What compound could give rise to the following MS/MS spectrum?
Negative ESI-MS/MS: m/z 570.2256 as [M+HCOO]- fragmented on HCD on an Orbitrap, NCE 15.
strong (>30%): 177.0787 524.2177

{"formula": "C31H31N3O5", "class": "Organoheterocyclic compounds > Diazanaphthalenes > Benzodiazines", "smiles": "COc1ccc(C2Nc3ccccc3C(=O)N2Cc2ccco2)cc1COc1c(C)cc(NC(C)=O)cc1C"}
